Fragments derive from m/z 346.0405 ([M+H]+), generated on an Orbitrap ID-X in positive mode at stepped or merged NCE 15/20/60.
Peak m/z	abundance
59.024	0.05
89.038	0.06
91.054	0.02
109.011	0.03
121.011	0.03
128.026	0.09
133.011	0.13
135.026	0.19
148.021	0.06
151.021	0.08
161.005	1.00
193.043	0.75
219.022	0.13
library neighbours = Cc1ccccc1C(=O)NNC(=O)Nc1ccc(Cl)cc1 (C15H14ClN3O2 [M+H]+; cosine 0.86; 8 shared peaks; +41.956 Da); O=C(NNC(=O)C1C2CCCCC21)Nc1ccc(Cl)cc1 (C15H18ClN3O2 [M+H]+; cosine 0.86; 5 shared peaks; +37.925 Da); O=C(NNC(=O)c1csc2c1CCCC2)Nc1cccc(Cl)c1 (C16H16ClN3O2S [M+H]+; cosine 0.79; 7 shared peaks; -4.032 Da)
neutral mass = 345.0339
formula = C16H12ClN3O2S
smiles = N(NC(=O)Nc1cccc(Cl)c1)C(=O)c1csc2ccccc12
